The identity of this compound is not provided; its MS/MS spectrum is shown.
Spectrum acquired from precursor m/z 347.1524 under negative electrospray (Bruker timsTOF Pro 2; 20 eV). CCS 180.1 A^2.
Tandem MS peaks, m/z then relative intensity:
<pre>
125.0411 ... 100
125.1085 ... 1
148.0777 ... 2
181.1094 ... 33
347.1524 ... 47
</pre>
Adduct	[M-H]-
Formula	C17H21FN4O3
Smiles	N(C)(CC1OCCC1c1ncn[nH]1)C(=O)COc1cc(C)ccc1F
